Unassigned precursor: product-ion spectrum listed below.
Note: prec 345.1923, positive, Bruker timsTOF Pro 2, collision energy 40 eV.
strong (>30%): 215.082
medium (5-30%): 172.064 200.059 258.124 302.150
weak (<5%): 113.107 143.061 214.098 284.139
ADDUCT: [M+H]+
FORMULA: C18H24N4O3
SMILES: c1(-n2ccc(C(=O)N3CCN(CCO)CC3)n2)cc(C)ccc1OC
